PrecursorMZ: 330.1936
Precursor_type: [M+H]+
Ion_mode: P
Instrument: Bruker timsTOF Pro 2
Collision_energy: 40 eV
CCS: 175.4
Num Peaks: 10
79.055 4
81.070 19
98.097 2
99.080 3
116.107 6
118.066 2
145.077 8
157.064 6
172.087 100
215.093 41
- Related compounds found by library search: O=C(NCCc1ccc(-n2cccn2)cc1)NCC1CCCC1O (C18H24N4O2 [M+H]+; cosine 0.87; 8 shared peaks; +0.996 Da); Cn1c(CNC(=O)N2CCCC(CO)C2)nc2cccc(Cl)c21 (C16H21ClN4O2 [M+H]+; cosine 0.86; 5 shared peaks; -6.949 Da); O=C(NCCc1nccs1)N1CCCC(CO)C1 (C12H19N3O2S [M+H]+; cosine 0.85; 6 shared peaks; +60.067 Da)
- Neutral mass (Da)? 329.1852
- Chemical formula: C17H23N5O2
- Substructures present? alcohol, urea, benzene ring
- Give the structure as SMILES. C(C)(NC(=O)NC1(CO)CCCC1)c1cccc(-n2cncn2)c1
